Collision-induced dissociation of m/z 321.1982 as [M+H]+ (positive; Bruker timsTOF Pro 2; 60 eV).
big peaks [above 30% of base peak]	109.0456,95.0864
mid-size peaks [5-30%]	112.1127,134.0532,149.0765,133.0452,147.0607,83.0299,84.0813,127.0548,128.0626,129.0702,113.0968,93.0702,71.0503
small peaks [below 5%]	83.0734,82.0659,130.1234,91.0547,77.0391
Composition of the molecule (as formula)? C18H25FN2O2. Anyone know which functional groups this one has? alcohol; urea; benzene ring; pyrrolidine; aryl fluoride. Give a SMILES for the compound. CCC1(CO)CCCN1C(=O)NC1CC(c2ccccc2F)C1.
